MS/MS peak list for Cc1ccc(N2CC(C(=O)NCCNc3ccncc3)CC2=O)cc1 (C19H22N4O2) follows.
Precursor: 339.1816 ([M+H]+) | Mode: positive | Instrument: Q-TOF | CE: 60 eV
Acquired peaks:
- [77.0386,4] C6H5+
- [78.0341,6] C5H4N+
- [79.0416,7] C5H5N+
- [80.0496,2] C5H6N+
- [91.0545,24] C7H7+
- [93.0576,16] C6H7N+
- [93.0697,7] C7H9+
- [94.0653,9] C6H8N+
- [95.0606,81] C5H7N2+
- [98.0603,14] C5H8NO+
- [107.0606,3] C6H7N2+
- [118.0655,3] C8H8N+
- [120.0812,100] C8H10N+
- [126.0551,4] C6H8NO2+
- [131.0731,3] C9H9N+
- [174.0917,3] C11H12NO+
Collision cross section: 173.4
